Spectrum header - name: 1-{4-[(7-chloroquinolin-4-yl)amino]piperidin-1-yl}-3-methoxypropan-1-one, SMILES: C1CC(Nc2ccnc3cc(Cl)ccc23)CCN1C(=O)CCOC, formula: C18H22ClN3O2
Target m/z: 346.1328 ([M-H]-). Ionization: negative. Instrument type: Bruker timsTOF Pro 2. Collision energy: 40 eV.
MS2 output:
strong (>30%): 177.023 203.039 260.097 314.107
medium (5-30%): 162.011 176.027 231.069
weak (<5%): 188.014
Ion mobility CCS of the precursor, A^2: 188.9
